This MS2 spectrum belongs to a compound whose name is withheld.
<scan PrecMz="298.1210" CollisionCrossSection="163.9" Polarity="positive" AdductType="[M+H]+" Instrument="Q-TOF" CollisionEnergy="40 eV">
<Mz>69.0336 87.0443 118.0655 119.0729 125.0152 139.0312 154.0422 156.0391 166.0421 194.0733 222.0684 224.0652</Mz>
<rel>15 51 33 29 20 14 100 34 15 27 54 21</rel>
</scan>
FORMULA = C15H20ClNO3
SMILES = CC1COC(c2ccccc2Cl)CN1CCCC(=O)O
